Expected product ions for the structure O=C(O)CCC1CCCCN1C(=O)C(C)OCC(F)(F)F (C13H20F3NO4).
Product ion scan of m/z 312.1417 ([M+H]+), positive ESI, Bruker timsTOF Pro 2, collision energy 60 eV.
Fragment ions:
140.108:100 C8H14NO+ | 138.092:15 C8H12NO+ | 127.037:13 C4H6F3O+ | 83.011:11 C2H2F3+ | 84.045:10 C4H6NO+ | 81.070:7 C6H9+ | 95.086:3 C7H11+ | 122.097:3 C8H12N+ | 110.097:3 C7H12N+ | 79.054:3 C6H7+ | 82.065:3 C5H8N+ | 110.061:2 C6H8NO+
